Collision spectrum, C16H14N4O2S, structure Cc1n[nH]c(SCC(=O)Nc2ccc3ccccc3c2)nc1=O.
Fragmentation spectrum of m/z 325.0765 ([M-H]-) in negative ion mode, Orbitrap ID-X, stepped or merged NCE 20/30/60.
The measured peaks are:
{"peaks": [[251.0920,100],[167.0602,43],[182.0015,32],[57.9750,18],[142.0069,13],[41.9979,9],[325.0746,9],[97.9697,6],[156.0224,6],[142.0650,4],[72.9746,3],[140.9753,2]]}
